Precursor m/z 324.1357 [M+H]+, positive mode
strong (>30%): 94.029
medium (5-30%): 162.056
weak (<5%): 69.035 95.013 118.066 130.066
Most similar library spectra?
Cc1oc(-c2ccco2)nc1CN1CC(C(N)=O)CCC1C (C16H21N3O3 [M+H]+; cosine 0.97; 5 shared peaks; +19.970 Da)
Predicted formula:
C18H17N3O3
What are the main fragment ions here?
162.056 C9H8NO2+; 94.029 C5H4NO+; 69.035 C4H5O+
Give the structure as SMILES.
Cc1oc(-c2ccco2)nc1CN1c2ccccc2CC1C(N)=O
Instrument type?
Bruker timsTOF Pro 2
Which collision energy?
60 eV
